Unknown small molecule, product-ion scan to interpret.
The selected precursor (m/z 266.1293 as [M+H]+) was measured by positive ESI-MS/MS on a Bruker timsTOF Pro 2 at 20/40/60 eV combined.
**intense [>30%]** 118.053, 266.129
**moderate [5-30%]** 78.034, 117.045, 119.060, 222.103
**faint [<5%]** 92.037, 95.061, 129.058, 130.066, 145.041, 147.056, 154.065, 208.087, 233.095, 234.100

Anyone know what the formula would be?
C16H15N3O
Give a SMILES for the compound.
CCc1ccccc1NC(=O)c1ccc2nccn2c1
